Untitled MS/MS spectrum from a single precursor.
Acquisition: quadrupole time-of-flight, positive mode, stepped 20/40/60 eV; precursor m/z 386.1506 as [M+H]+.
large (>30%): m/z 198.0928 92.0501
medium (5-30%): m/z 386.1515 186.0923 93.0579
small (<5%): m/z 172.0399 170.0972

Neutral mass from [M+H]+: 386.1506 - 1.0073 = 385.1433 Da.
Exam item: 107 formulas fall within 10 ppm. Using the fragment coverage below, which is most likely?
C10H18F3N9O4 -0.2 ppm, 100%
C20H20FN3O4 -1.2 ppm, 100%
C23H19N3O3 +1.8 ppm, 100%
C21H24NO4P -2.5 ppm, 100%
C13H17F2N9O3 +2.8 ppm, 100%
Equal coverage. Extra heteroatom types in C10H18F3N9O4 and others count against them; C23H19N3O3 stands (+1.8 ppm, RDBE 16).
How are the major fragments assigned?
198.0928 C13H12NO+, loss of C10H8N2O2
186.0923 C12H12NO+, loss of C11H8N2O2
172.0399 C10H6NO2+, loss of C13H14N2O
93.0579 C6H7N+, loss of C17H13N2O3
92.0501 C6H6N+, loss of C17H14N2O3
Cleaved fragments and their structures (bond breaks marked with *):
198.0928 *Cc1ccc(OCc2ccccn2)cc1
186.0923 *c1ccc(OCc2ccccn2)cc1
172.0399 *C(=O)c1c[nH]c(=O)c2ccccc12
93.0579 *Cc1ccccn1
Solution: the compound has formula C23H19N3O3 and SMILES O=C(NCc1ccc(OCc2ccccn2)cc1)c1c[nH]c(=O)c2ccccc12.
